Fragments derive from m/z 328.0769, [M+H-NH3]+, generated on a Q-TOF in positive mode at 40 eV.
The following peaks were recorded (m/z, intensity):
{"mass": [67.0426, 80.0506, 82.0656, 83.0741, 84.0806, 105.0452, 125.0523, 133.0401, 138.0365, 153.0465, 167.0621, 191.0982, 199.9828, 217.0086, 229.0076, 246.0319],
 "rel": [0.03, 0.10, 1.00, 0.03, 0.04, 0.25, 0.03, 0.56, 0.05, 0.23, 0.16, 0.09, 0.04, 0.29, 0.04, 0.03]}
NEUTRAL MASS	344.0955
PRECURSOR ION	C13H15FN3O4S+
FRAGMENTS	191.0982 C11H12FN2+, 167.0621 C8H8FN2O+, 153.0465 C7H6FN2O+, 133.0401 C7H5N2O+, 105.0452 C6H5N2+, 84.0806 C5H10N+, 83.0741 C5H9N+, 82.0656 C5H8N+
DIAGNOSTIC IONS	84.0806 = tetrahydropyridinium (piperidine type)
FORMULA	C13H17FN4O4S
RDBE	7
GROUPS	amide; sulfonamide; benzene ring; piperidine; aryl fluoride
SMILES	NC(=O)c1cc(NC(=O)C2CCN(S(N)(=O)=O)CC2)ccc1F
